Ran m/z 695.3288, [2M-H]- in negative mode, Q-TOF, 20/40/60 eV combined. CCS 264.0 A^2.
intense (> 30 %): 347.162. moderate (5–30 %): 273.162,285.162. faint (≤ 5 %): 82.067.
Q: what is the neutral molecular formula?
C18H24N2O5
Enter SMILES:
COCc1ccc(C(=O)N2CCN(C3(C(=O)O)CCOC3)CC2)cc1
